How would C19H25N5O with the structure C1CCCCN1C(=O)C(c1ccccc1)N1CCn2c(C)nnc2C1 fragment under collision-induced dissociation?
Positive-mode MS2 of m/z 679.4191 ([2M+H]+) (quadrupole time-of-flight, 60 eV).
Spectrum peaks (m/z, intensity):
m/e          rel. int. %
=========================
340.2133     100
255.1248     4
227.1289     11
204.1398     44
200.1439     4
174.1284     40
173.1084     4
138.0905     74
137.0824     52
123.0670     5
110.0728     3
Ion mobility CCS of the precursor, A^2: 266.1
